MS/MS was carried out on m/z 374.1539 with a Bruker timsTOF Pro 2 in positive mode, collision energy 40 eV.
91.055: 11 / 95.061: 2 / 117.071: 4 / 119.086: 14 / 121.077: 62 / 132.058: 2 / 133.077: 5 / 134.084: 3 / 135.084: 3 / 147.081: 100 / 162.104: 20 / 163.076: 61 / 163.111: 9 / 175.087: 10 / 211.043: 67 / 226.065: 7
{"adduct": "[M+H]+", "candidate_formulas": "C27H19NO (-0.1 ppm), C14H26F3N3OS2 (-0.8 ppm), C19H23N3O3S (+1.6 ppm); 88 CHNOPSFCl formulas within 10 ppm", "formula": "C19H23N3O3S", "diagnostic_ions": "91.055 = benzyl/tropylium", "name": "4-{1-[(2,2-dimethyl-2,3-dihydro-1-benzofuran-5-yl)sulfonyl]piperidin-4-yl}pyrimidine", "smiles": "CC1(C)Cc2cc(S(=O)(=O)N3CCC(c4ccncn4)CC3)ccc2O1"}
